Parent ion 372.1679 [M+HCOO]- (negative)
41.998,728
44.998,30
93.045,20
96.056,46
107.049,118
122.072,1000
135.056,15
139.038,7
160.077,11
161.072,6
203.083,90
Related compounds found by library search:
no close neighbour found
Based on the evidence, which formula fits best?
C17H21N5O2
Note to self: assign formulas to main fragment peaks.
203.083 C11H11N2O2-, 122.072 C6H8N3-, 107.049 C5H5N3-, 96.056 C4H6N3-, 41.998 CNO-
Give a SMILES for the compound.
CCc1nc(C(C)NC(=O)c2ccc3c(c2)CCN3C(C)=O)n[nH]1
MS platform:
Orbitrap ID-X
Collision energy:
NCE 60%
